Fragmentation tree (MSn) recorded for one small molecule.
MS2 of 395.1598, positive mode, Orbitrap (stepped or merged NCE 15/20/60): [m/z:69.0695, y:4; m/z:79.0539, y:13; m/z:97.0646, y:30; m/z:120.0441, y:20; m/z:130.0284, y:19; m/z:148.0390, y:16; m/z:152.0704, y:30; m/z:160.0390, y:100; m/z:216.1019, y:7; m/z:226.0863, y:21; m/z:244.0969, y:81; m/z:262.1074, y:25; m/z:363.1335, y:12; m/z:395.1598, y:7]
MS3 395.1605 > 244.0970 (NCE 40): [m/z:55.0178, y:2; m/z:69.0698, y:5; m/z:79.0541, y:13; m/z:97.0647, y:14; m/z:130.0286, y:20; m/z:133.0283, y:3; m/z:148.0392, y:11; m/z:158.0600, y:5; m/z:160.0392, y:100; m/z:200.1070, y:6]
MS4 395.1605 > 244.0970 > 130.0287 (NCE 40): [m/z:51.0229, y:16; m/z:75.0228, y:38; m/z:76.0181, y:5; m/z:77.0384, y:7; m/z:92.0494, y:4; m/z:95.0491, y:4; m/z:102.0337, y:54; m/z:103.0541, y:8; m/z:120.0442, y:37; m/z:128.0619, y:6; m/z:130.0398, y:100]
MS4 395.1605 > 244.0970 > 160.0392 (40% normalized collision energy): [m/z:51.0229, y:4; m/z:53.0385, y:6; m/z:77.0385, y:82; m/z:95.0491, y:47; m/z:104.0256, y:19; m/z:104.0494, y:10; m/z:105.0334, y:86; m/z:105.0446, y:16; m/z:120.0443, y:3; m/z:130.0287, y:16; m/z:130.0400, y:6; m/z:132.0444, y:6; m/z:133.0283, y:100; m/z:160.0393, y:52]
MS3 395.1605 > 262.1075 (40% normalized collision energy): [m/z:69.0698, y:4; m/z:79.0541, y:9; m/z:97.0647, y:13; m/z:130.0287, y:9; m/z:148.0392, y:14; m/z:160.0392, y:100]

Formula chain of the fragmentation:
C22H23N2O5+ -(C8H9NO2)-> C14H14NO3+ -(C6H10O2)-> C8H4NO+
C22H23N2O5+ -(C8H9NO2)-> C14H14NO3+ -(C5H8O)-> C9H6NO2+
1. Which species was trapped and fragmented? [M+H]+
2. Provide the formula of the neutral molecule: C22H22N2O5
3. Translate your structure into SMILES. c12ccccc1C(=O)N(CCCCCC(=O)Nc1ccc(C(=O)OC)cc1)C2=O
4. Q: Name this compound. methyl 4-{[6-(1,3-dioxo-1,3-dihydro-2H-isoindol-2-yl)hexanoyl]amino}benzoate
